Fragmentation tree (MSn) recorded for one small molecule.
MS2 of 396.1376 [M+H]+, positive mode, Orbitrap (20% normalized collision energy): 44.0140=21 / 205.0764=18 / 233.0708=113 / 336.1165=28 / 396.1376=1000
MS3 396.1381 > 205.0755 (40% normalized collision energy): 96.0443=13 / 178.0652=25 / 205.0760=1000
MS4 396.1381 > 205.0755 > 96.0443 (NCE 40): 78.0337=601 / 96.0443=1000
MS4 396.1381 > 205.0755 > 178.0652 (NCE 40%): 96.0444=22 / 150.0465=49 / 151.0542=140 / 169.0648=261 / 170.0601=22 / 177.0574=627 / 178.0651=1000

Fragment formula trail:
C21H22N3O3S+ -(C7H13NO3S)-> C14H9N2+ -(CHN)-> C13H8N+
formula	C21H21N3O3S
smiles	COC(=O)C(CCSC)NC(=O)c1cc(-c2ccccn2)nc2ccccc12
